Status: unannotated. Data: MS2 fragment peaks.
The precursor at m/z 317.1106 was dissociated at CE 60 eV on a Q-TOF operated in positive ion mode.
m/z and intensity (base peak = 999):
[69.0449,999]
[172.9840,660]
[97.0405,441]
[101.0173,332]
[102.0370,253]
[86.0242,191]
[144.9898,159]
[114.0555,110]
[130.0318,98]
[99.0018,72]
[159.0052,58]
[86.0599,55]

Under [M+H]+, neutral M equals 317.1106 - 1.0073 = 316.1033 Da.
Mass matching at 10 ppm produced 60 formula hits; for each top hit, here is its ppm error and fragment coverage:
C12H20N4O2S2 +1.8 ppm, 100%
C7H15F3N8OS -2.7 ppm, 88%
C8H16F3N6O2P +2.8 ppm, 93%
C10H22FN2O4PS +3.6 ppm, 100%
C9H18F2N4O4S +5.2 ppm, 100%
Candidate C12H20N4O2S2 preferred (+1.8 ppm, RDBE 5); candidates such as C9H18F2N4O4S achieve the same coverage only with more heteroatom kinds.
Fragment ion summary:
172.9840 C5H5N2OS2+, loss of C7H16N2O
144.9898 C4H5N2S2+, loss of C8H16N2O2
130.0318 C5H8NOS+, loss of C7H13N3OS
114.0555 C5H8NO2+, loss of C7H13N3S2
102.0370 C4H8NS+, loss of C8H13N3O2S
101.0173 C3H5N2S+, loss of C9H16N2O2S
99.0018 C3H3N2S+, loss of C9H18N2O2S
97.0405 C4H5N2O+, loss of C8H16N2OS2
69.0449 C3H5N2+, loss of C9H16N2O2S2
Output: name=2-{N-ethyl-2-[(5-methyl-1,3,4-thiadiazol-2-yl)sulfanyl]acetamido}-N-(propan-2-yl)acetamide; formula=C12H20N4O2S2; smiles=CCN(CC(=O)NC(C)C)C(=O)CSc1nnc(C)s1
